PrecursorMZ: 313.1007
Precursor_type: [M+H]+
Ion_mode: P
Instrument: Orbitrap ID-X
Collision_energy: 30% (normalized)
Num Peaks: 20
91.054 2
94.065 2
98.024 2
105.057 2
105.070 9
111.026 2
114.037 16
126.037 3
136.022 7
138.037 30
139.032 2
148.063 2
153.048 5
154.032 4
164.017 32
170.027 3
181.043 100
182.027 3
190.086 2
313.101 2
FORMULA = C17H16N2O2S
SMILES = Cc1ccc(CC(=O)Nc2cc(-c3ccc(C)s3)no2)cc1
NAME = 2-(4-METHYLPHENYL)-N-[3-(5-METHYLTHIOPHEN-2-YL)-1,2-OXAZOL-5-YL]ACETAMIDE
